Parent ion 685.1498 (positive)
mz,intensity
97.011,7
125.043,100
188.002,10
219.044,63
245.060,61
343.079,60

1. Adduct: [2M+H]+
2. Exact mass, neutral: 342.0708
3. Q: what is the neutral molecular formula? C14H18N2O4S2
4. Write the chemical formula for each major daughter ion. 188.002 C6H6NO4S+; 125.043 C7H9S+; 97.011 C5H5S+
5. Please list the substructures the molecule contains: amide, sulfonamide, furan, thiophene
6. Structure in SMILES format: CNS(=O)(=O)c1cc(C(=O)N(C)C(C)Cc2cccs2)co1
7. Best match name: N-methyl-5-(methylsulfamoyl)-N-[1-(thiophen-2-yl)propan-2-yl]furan-3-carboxamide
8. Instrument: Bruker timsTOF Pro 2
9. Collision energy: 40 eV
10. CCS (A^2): 240.6
